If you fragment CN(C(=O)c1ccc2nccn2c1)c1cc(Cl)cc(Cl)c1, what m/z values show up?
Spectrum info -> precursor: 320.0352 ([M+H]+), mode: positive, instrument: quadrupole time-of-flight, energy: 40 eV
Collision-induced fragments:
117.0451:50 118.0528:100 132.0685:2 144.0560:4 145.0402:5 147.0555:20 151.0188:3 224.0038:3 251.9986:3 284.0598:2 304.0042:4 320.0358:35
